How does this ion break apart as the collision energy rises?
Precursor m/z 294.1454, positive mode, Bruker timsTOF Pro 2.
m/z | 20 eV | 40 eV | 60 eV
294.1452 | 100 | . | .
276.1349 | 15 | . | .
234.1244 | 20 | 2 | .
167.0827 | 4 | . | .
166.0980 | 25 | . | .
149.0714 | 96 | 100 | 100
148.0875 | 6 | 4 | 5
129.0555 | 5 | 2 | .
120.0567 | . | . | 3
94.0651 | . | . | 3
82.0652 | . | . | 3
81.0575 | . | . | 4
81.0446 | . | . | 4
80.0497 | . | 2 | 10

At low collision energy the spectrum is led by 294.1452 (C14H20N3O4+); at high energy, 149.0714 (C8H9N2O+) takes over.
1. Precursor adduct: [M+H]+
2. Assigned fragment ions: 276.1349 C14H18N3O3+, 234.1244 C12H16N3O2+, 166.0980 C8H12N3O+, 149.0714 C8H9N2O+
3. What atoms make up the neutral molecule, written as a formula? C14H19N3O4
4. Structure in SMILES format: n1c(C(=O)NC2(CC(=O)O)CCOC2)cc(C2CC2)n1C
